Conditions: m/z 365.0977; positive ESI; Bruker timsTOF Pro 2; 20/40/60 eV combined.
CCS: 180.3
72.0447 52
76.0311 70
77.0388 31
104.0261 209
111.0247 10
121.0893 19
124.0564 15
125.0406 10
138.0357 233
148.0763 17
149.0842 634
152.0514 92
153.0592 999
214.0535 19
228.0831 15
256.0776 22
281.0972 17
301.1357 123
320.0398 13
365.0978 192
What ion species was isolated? [M+H]+. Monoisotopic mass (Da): 364.0893. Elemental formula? C17H17FN2O4S. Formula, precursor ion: C17H18FN2O4S+. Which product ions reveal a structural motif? 77.0388 = phenyl. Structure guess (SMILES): CN(C)C(=O)c1cccc(S(=O)(=O)N2CCOc3cccc(F)c32)c1.
